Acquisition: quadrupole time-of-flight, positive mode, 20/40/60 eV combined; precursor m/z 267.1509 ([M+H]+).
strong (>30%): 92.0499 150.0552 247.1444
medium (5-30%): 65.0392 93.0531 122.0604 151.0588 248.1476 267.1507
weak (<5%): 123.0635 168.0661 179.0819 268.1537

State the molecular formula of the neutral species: C14H19FN2O2. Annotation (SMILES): COc1cc(C)cnc1C(=O)N1CCCC(C)(F)C1.
